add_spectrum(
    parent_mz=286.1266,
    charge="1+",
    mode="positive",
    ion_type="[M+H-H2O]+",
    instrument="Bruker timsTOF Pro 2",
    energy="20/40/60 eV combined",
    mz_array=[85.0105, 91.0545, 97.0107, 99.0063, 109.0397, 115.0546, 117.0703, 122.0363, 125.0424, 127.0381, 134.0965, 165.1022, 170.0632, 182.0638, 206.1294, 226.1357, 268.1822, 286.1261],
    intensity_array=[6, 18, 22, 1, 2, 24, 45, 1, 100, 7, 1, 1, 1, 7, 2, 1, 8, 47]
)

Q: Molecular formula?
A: C17H21NO2S
Q: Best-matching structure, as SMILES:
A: CC(C)(C(=O)NCC(O)Cc1ccccc1)c1cccs1
